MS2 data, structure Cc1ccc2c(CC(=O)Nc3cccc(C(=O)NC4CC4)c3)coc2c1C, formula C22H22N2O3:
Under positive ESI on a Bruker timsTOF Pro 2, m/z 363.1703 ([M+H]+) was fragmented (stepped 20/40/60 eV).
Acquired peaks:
90.0338 38
118.0291 31
146.0242 94
159.0809 15
207.1050 9
220.0800 4
234.0913 3
235.0983 4
236.1062 2
250.1230 21
263.0950 3
264.1007 2
278.1175 4
306.1129 100
363.1693 4
Collision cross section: 199.9
